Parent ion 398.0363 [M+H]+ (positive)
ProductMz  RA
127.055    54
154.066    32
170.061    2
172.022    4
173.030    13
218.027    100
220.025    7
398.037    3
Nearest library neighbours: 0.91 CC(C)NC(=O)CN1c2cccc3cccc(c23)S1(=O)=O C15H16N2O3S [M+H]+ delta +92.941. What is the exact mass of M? 397.0288. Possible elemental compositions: C19H12ClN3O3S (+0.6 ppm), C16H12FNO8S (+5.7 ppm), C8H18Cl2FN7O2S2 (-8.6 ppm); 210 CHNOPSFCl formulas within 10 ppm. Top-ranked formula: C19H12ClN3O3S. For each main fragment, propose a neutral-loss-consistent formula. 218.027 C11H8NO2S+; 154.066 C11H8N+; 127.055 C10H7+. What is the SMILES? O=S1(=O)c2cccc3cccc(c23)N1Cc1nc(-c2ccc(Cl)cc2)no1. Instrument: Bruker timsTOF Pro 2. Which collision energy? stepped 20/40/60 eV. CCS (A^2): 187.9.
